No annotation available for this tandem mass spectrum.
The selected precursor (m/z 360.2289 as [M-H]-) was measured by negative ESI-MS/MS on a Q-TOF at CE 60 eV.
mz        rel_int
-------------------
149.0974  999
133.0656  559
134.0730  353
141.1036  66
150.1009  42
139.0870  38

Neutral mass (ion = [M-H]-): 360.2289 + 1.0073 = 361.2362 Da.
Mass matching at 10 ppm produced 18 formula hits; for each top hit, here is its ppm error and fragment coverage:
C20H31N3O3 -1.0 ppm, 100%
C14H32N7O2P +1.8 ppm, 100%
C13H28FN9O2 +3.3 ppm, 100%
Tie-break: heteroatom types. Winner C20H31N3O3 (-1.0 ppm, RDBE 7); runner-up C14H32N7O2P needs more element kinds.
Breaking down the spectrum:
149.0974 C10H13O-, loss of C10H17N3O2
141.1036 C7H13N2O-, loss of C13H17NO2
139.0870 C7H11N2O-, loss of C13H19NO2
134.0730 C7H8N3-, loss of C13H22O3
133.0656 C9H9O-, loss of C11H21N3O2
Annotation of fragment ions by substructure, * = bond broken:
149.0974 *Oc1cccc(C(C)(C)C)c1
141.1036 *N1CCCC(NC(C)=O)C1
139.0870 *N1CCCC(NC(C)=O)C1
Output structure CC(=O)NC1CCCN(C(=O)NCCOc2cccc(C(C)(C)C)c2)C1, formula C20H31N3O3.
